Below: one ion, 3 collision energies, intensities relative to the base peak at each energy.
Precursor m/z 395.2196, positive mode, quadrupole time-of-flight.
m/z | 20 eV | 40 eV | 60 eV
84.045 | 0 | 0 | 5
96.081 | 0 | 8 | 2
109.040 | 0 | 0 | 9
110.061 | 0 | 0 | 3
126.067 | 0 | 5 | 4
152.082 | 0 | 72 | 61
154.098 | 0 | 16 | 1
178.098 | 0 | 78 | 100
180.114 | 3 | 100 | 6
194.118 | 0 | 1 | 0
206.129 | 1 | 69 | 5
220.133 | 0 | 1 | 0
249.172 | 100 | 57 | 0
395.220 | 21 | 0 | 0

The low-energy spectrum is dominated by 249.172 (C13H21N4O+), the high-energy spectrum by 178.098 (C9H12N3O+).
{"adduct": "[M+H]+", "fragments": "249.172 C13H21N4O+; 206.129 C11H16N3O+; 180.114 C9H14N3O+; 178.098 C9H12N3O+; 154.098 C7H12N3O+; 152.082 C7H10N3O+", "formula": "C21H26N6O2", "smiles": "CCOc1cc(C)nc(N2CCN(C(C)c3nc4ccccc4c(=O)[nH]3)CC2)n1"}
